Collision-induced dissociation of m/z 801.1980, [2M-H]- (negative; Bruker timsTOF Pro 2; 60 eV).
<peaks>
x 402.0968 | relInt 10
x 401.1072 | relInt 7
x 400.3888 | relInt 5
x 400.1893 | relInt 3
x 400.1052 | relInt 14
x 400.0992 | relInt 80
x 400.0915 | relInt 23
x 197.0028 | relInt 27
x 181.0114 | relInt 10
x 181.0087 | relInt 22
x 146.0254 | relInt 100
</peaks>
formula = C19H19N3O5S
name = 2-(1,3-dioxo-2,3-dihydro-1H-isoindol-2-yl)-3-methyl-N-(4-sulfamoylphenyl)butanamide
smiles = C1(=O)c2ccccc2C(=O)N1C(C(=O)Nc1ccc(S(N)(=O)=O)cc1)C(C)C
